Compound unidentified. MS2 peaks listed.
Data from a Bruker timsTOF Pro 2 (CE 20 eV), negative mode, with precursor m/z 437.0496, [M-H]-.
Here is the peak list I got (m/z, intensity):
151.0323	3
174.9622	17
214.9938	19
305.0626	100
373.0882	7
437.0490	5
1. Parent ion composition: C20H19Cl2N2O3S-
2. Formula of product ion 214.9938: C9H8ClO2S-
3. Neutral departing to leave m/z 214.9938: C11H11ClN2O
4. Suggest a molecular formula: C20H20Cl2N2O3S
5. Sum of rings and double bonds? 11
6. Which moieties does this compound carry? amide, sulfone, aniline nitrogen, benzene ring, pyrrolidine, aryl chloride
7. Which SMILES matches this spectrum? Clc1ccc(N2CCC(NC(=O)C3(S(=O)(=O)c4ccc(Cl)cc4)CC3)C2)cc1
